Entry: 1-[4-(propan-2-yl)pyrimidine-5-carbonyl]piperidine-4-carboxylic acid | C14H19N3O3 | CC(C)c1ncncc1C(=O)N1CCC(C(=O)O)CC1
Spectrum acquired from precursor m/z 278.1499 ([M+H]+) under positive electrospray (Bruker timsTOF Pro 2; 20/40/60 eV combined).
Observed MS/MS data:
Masse 77.0386 Int. 8 C6H5+ / Masse 82.0653 Int. 18 C5H8N+ / Masse 94.0652 Int. 16 C6H8N+ / Masse 96.0808 Int. 8 C6H10N+ / Masse 112.0760 Int. 9 C6H10NO+ / Masse 121.0764 Int. 9 C7H9N2+ / Masse 124.0759 Int. 10 C7H10NO+ / Masse 128.0710 Int. 17 C6H10NO2+ / Masse 130.0866 Int. 38 C6H12NO2+ / Masse 149.0713 Int. 49 C8H9N2O+ / Masse 151.0871 Int. 25 C8H11N2O+ / Masse 278.1508 Int. 100 C14H20N3O3+
